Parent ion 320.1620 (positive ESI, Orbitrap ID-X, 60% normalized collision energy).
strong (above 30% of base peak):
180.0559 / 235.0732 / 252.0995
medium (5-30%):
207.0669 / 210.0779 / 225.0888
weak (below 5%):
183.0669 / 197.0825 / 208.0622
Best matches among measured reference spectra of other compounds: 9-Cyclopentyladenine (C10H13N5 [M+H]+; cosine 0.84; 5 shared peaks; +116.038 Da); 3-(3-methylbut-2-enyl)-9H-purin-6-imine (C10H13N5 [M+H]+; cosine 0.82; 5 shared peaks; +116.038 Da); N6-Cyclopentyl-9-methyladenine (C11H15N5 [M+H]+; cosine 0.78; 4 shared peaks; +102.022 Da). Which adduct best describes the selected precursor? [M+H]+. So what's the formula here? C17H17N7. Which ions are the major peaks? 252.0995 C12H10N7+, 235.0732 C12H7N6+, 183.0669 C10H7N4+. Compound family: Pyrazolylpyridines. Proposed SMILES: Nc1ncnc2c1c(-c1cnc3[nH]ccc3c1)nn2C1CCCC1.
